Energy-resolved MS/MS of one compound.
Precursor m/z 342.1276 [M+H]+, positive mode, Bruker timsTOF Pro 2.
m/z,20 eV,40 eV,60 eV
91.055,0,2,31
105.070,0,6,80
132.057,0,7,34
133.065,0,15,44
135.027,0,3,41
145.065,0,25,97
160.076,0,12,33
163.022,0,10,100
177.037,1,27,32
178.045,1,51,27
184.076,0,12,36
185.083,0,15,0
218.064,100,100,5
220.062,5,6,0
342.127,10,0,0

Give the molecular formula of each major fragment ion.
218.064 C12H12NOS+; 178.045 C8H8N3S+; 105.070 C8H9+; 91.055 C7H7+
Formula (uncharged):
C18H19N3O2S
Suggested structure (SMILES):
COc1ccc(C)cc1-c1csc(Cn2c(C)cc(C)nc2=O)n1
